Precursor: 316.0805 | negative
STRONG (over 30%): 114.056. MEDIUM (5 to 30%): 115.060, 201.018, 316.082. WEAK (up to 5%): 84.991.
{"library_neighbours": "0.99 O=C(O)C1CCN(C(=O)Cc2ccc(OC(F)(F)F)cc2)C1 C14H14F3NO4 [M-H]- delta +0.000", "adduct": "[M-H]-", "formula": "C14H14F3NO4", "smiles": "c1ccc(OC(F)(F)F)cc1CC(=O)N1CCCC1C(=O)O", "name": "1-{2-[3-(trifluoromethoxy)phenyl]acetyl}pyrrolidine-2-carboxylic acid", "instrument": "Bruker timsTOF Pro 2", "collision_energy": "20/40/60 eV combined", "ccs": "171.0"}
